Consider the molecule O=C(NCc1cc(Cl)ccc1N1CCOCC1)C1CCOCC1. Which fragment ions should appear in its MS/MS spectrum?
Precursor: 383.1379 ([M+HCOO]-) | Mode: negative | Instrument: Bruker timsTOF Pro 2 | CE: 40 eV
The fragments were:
126.995 = 22; 128.072 = 100 C6H10NO2-; 181.055 = 13 C9H10ClN2-; 268.075 = 63 C13H15ClNO3-; 293.106 = 13 C15H18ClN2O2-; 319.123 = 14 C17H20ClN2O2-; 337.134 = 11 C17H22ClN2O3-
